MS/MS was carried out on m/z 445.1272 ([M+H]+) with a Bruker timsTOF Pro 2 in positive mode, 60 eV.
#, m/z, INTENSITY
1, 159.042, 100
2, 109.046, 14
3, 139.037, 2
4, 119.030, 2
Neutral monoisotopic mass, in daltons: 444.1191
Which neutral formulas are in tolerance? C17H19F3N6O3S (+1.8 ppm), C14H23ClF6N4OS (+3.1 ppm), C24H19F3O5 (+3.3 ppm), C20H21F4N2O3P (-6.0 ppm); 308 CHNOPSFCl formulas within 10 ppm
What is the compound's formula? C17H19F3N6O3S
IHD? 10
Proposed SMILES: CC(C)CC(NS(=O)(=O)Cc1cccc(C(F)(F)F)c1)c1nc(-c2nnc[nH]2)no1
